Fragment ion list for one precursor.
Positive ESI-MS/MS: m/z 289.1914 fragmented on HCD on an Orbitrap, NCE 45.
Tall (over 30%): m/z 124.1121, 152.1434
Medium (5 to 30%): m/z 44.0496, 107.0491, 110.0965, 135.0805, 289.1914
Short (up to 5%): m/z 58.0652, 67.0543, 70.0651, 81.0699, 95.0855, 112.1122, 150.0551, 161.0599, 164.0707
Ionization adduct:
[M+H]+
Give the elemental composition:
C17H24N2O2
Q: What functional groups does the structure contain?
amide, tertiary amine, benzene ring, pyrrolidine
SMILES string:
C(COc1ccc(C(N)=O)cc1)CN1CC2CCCC2C1
